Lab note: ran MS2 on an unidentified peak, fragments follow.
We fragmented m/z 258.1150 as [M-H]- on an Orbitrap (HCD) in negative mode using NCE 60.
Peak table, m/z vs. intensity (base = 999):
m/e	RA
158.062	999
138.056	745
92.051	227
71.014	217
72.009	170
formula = C12H18FNO4
smiles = CC(C)(C)OC(=O)N1C2CC(F)C(C2)C1C(=O)O
